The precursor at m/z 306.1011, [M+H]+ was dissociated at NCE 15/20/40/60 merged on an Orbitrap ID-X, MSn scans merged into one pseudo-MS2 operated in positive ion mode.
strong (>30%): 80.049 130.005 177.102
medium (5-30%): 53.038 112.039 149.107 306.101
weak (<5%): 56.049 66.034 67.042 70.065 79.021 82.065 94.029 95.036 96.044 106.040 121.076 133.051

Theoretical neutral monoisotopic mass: 305.0931
What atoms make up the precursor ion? C15H17ClN3O2+
Interpreted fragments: 177.102 C10H13N2O+; 149.107 C9H13N2+; 130.005 C5H5ClNO+; 80.049 C5H6N+; 53.038 C4H5+
Interpret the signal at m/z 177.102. C10H13N2O+
Product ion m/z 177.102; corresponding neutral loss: C5H4ClNO
Notable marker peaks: 70.065 = pyrrolinium (proline/pyrrolidine immonium)
Provide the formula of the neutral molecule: C15H16ClN3O2
How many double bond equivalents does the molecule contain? 9
Functional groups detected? amide; pyridine; pyrrolidine; aryl chloride
Which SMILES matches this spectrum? O=C(Cn1cccc1)N1CCC(Oc2ccncc2Cl)C1
